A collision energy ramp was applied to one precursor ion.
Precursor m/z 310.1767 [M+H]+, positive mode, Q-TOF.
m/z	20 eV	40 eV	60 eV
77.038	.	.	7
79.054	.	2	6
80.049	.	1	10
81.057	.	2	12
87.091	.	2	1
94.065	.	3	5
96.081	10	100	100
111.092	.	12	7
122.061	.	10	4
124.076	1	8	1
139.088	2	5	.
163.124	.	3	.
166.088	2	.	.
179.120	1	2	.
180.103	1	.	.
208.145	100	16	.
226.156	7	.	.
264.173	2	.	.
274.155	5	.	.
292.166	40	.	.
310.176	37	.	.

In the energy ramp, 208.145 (C11H18N3O+) starts as the base peak and 96.081 (C6H10N+) ends as it.
FRAGMENTS	292.166 C15H22N3O3+, 208.145 C11H18N3O+, 122.061 C7H8NO+, 111.092 C6H11N2+, 96.081 C6H10N+, 81.057 C5H7N+
FORMULA	C15H23N3O4
SMILES	c1(C(C)C)noc(CC2(O)CCCN(C(=O)C3(O)CC3)C2)n1
NAME	1-(1-hydroxycyclopropanecarbonyl)-3-{[3-(propan-2-yl)-1,2,4-oxadiazol-5-yl]methyl}piperidin-3-ol
